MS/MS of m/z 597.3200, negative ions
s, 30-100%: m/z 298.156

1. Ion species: [2M-H]-
2. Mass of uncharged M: 299.1634
3. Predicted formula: C17H21N3O2
4. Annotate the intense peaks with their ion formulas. 298.156 C17H20N3O2-
5. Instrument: Bruker timsTOF Pro 2
6. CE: 20 eV
7. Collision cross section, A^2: 239.5
